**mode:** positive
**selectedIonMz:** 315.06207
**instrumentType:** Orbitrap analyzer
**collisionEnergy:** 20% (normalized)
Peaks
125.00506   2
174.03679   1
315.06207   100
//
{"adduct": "[M+H]+", "candidate_formulas": "C16H14N2OS2 (+0.1 ppm), C14H16FO3PS (+2.0 ppm), C10H11ClF4N4O (-3.1 ppm), C13H15FN2O2S2 (-3.5 ppm); 36 CHNOPSFCl formulas within 5 ppm", "formula": "C16H14N2OS2", "smiles": "Cc1ccc(C(=O)NCc2cncc(-c3cccs3)c2)s1"}
